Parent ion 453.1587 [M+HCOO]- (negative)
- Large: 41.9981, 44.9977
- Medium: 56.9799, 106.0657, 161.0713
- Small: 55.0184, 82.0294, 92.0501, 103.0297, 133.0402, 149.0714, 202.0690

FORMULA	C22H24N4O2S
DIAGNOSTIC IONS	41.9981 = cyanate
GROUPS	amide; benzene ring; pyridine; thiazole
SMILES	CC(C)c1ccc(-c2nc(C(=O)NCCC(=O)NCc3cccnc3)cs2)cc1
INSTRUMENT	Orbitrap ID-X
COLLISION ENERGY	60% (normalized)
